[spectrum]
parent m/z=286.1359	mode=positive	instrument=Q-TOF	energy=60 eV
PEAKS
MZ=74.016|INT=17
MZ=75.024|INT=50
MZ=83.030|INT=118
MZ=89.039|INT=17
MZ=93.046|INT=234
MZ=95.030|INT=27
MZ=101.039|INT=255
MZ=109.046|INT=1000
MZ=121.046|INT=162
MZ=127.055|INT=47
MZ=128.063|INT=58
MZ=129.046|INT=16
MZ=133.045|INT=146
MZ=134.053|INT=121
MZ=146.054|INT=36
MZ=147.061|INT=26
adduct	[M+H]+
formula	C16H16FN3O
smiles	Cc1cnc(C(=O)NCC2(c3ccc(F)cc3)CC2)cn1
